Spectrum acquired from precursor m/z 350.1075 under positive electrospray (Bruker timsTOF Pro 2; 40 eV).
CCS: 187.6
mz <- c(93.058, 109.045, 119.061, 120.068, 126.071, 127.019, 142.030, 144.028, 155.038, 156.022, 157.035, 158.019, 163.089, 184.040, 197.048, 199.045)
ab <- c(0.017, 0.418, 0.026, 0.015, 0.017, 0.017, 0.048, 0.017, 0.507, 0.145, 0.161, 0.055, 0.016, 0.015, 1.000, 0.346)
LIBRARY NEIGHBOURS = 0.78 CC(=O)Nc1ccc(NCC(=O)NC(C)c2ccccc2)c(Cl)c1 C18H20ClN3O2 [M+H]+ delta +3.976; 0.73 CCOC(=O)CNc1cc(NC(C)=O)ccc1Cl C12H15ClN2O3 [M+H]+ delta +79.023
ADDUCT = [M+H]+
FORMULA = C17H17ClFN3O2
FRAGMENTS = 156.022 C7H7ClNO+; 109.045 C7H6F+
DIAGNOSTIC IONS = 109.045 = fluorobenzyl
SMILES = c1ccc(F)c(CNC(=O)CNc2ccc(NC(C)=O)cc2Cl)c1
